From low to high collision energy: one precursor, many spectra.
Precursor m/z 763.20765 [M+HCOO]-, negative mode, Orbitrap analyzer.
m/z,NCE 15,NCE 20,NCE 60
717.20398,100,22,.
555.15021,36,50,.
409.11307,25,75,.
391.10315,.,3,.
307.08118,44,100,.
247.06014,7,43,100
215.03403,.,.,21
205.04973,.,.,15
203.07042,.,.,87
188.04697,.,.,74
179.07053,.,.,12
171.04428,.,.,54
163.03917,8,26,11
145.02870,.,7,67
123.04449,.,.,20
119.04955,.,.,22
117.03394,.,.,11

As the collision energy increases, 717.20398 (C34H37O17-) gives way to 247.06014 (C13H11O5-) as the dominant ion.
Q: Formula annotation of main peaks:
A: 717.20398 C34H37O17-; 555.15021 C28H27O12-; 409.11307 C19H21O10-; 307.08118 C15H15O7-; 247.06014 C13H11O5-; 215.03403 C12H7O4-; 205.04973 C11H9O4-; 203.07042 C12H11O3-
Q: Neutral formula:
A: C34H38O17
Q: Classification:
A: Organooxygen compounds
Q: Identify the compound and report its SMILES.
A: o1c(-c2c(C)cc(OC3OC(CO)C(O)C(O)C3O)cc2OC2OC(CO)C(O)C(O)C2OC(=O)C=Cc2ccc(O)cc2)cc(OC)cc1=O
Q: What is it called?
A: Aloenin B
Q: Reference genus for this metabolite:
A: Aloe
